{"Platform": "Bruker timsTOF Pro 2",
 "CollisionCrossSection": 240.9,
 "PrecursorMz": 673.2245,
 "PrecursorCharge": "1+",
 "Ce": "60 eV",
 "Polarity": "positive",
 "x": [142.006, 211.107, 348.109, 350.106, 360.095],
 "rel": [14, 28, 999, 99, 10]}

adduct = [2M+Na]+
neutral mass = 325.1193
formula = C15H20ClN3O3
groups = amide; piperidine; morpholine; aryl chloride
smiles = CC(=O)N1CCOC2CCN(C(=O)c3cc(Cl)cn3C)CC21
